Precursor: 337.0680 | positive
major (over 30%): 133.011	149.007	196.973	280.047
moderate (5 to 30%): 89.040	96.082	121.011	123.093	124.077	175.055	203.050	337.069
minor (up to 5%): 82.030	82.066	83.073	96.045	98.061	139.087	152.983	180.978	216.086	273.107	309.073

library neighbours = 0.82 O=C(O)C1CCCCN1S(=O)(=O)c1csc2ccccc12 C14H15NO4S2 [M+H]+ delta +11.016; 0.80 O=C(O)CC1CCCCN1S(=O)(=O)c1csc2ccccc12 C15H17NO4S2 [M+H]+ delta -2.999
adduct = [M+H]+
candidate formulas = C9H15F3N2O6S (+1.3 ppm), C15H16N2O3S2 (+1.5 ppm), C10H16F3O7P (+6.4 ppm); 113 CHNOPSFCl formulas within 10 ppm
formula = C15H16N2O3S2
precursor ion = C15H17N2O3S2+
groups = lactam; sulfonamide; benzene ring; pyrrolidine; thiophene
smiles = O=C1NCCC12CCCN2S(=O)(=O)c1csc2ccccc12
instrument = Bruker timsTOF Pro 2
collision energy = 20/40/60 eV combined
ccs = 169.6
